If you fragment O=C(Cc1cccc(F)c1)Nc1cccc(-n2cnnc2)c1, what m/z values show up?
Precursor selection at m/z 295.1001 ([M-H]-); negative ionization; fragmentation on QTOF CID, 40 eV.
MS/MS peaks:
Masse 89.040 Int. 9 [C7H5-]
Masse 109.046 Int. 100 [C7H6F-]
Masse 132.057 Int. 7
Masse 135.025 Int. 3 [C8H4FO-]
Masse 158.036 Int. 12
Masse 159.067 Int. 7 [C8H7N4-]
Ion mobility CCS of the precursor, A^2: 172.9
